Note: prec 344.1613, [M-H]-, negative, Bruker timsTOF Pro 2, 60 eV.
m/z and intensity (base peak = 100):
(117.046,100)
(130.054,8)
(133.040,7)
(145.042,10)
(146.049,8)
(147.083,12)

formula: C18H23N3O4
fragments: 146.049 C8H6N2O-; 145.042 C8H5N2O-; 133.040 C7H5N2O-; 130.054 C8H6N2-; 117.046 C7H5N2-
smiles: COC(=O)CN(CC(=O)N1CC(=O)Nc2ccccc21)C1CCCC1
